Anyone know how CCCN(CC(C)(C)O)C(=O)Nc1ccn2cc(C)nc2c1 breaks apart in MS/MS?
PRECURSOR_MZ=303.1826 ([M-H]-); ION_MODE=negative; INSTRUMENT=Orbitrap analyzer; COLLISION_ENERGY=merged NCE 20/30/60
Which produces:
mz: 41.9981,120.0562,146.0718,172.0511,245.1403,303.1827
rel. int.: 4,3,100,7,7,21
ion: CNO-,-,C8H8N3-,C9H6N3O-,C13H17N4O-,C16H23N4O2-
